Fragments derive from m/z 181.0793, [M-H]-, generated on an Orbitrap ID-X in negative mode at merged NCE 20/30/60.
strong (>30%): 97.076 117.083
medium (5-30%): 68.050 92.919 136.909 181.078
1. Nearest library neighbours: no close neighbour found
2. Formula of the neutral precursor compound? C6H12F2N2O2
3. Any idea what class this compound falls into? Organic acids and derivatives > Carboxylic acids and derivatives > Amino acids, peptides, and analogues
4. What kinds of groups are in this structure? carboxylic acid; primary amine
5. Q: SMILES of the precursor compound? NCCCC(N)(C(=O)O)C(F)F
6. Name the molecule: Eflornithine
